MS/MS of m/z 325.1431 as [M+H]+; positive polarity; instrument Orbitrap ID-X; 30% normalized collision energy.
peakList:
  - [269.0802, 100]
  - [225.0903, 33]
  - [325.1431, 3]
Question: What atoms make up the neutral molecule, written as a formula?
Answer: C15H21ClN4O2
Question: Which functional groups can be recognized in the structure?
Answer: carbamate; piperazine; pyrrolidine; pyrimidine; aryl chloride
Question: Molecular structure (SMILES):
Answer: CC(C)(C)OC(=O)N1C2CCC1CN(c1ccnc(Cl)n1)C2
